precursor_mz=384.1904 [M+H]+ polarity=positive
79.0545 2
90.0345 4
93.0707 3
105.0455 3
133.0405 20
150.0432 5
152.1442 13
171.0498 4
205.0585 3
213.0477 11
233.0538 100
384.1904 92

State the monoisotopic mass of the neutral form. 383.1821
Give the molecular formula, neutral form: C19H24F3N3O2
Loss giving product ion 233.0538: C10H17N
SMILES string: O=C(NCc1ccnc(OCC(F)(F)F)c1)N1CCCC2(CC=CCC2)C1
Instrument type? Bruker timsTOF Pro 2
Collision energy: 20/40/60 eV combined
Collision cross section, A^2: 191.8
